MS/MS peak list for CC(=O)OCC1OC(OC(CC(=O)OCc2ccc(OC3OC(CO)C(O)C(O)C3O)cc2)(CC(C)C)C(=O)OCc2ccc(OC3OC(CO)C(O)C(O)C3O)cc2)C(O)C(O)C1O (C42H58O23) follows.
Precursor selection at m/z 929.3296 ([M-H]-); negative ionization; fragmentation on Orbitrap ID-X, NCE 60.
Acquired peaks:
mass Height label
59.0133 12 C2H3O2-
71.0132 5 C3H3O2-
73.0288 11 C3H5O2-
81.0703 4
101.0238 5 C4H5O3-
109.0651 7
123.0445 17
127.0758 49
138.0316 7 C7H6O3-
153.0549 100
171.0654 14 C8H11O4-
